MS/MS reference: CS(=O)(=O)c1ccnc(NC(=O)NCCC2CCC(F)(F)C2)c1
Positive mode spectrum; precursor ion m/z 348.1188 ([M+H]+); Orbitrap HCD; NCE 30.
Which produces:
111.0553 = 5 (C5H7N2O+); 113.0761 = 3 (C7H10F+); 130.1026 = 6 (C7H13FN+); 150.1090 = 2 (C7H14F2N+); 173.0381 = 100 (C6H9N2O2S+); 199.0173 = 10 (C7H7N2O3S+); 308.1067 = 2 (C14H18N3O3S+); 328.1129 = 7 (C14H19FN3O3S+); 348.1191 = 3 (C14H20F2N3O3S+)
